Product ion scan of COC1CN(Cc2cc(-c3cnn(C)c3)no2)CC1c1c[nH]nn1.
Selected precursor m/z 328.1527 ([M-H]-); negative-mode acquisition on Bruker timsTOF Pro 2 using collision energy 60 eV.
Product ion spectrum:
m/z       Height    annotation
-----------------------------
90.034    16
91.031    21        C5H3N2-
93.046    21        C5H5N2-
94.041    74        C4H4N3-
103.029   6         C6H3N2-
104.037   26        C6H4N2-
105.032   7
107.049   100
108.057   67        C5H6N3-
109.028   19
117.046   9
118.042   12        C6H4N3-
119.026   13        C6H3N2O-
120.056   32        C6H6N3-
133.052   9         C6H5N4-
135.068   35        C6H7N4-
145.054   11
146.036   20        C7H4N3O-
149.083   20        C7H9N4-
167.094   45        C7H11N4O-
